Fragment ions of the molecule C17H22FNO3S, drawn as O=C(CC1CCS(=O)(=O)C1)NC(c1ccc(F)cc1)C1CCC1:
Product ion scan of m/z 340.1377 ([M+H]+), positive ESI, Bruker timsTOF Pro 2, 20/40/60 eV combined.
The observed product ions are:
83.029 (3), 109.045 (100), 133.032 (4), 161.027 (6), 163.092 (60), 178.053 (2)
CCS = 180.5
